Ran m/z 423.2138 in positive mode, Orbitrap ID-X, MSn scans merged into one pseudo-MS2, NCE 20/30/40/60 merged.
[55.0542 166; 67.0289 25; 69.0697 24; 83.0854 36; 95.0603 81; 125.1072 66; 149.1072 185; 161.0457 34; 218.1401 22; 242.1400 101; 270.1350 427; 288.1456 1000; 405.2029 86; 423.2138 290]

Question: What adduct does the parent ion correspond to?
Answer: [M+H]+
Question: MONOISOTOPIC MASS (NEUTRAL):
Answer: 422.2066
Question: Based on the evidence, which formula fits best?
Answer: C22H26N6O3
Question: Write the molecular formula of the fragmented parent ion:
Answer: C22H27N6O3+
Question: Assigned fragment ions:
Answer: 270.1350 C14H16N5O+, 242.1400 C13H16N5+, 55.0542 C4H7+
Question: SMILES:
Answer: COc1ccc(NC(=O)c2cn(-c3cc(N4CCCC(C)C4)ncn3)cn2)c(OC)c1
Question: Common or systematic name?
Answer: N-(2,4-DIMETHOXYPHENYL)-1-[6-(3-METHYLPIPERIDIN-1-YL)PYRIMIDIN-4-YL]-1H-IMIDAZOLE-4-CARBOXAMIDE
